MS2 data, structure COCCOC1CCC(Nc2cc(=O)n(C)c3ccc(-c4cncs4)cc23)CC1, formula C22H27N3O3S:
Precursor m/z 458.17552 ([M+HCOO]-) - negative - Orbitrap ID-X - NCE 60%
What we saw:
```
336.11578; 12
282.06918; 100
267.04578; 30
256.05341; 67
255.05814; 15
214.04321; 19
75.04453; 17 [C3H7O2-]
44.99765; 42
```
